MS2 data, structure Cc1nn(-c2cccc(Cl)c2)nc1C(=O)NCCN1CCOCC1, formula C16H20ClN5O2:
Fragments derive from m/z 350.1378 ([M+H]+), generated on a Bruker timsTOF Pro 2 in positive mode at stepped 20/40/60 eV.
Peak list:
Abundant [over 30%] | 219.0439	220.0279 [C10H7ClN3O+]	263.0701 [C12H12ClN4O+]	350.1389 [C16H21ClN5O2+]
Less abundant [5 to 30%] | 111.0001 [C6H4Cl+]	114.0919 [C6H12NO+]	123.0001	151.0063
Low abundance [up to 5%] | 115.0299	123.9974
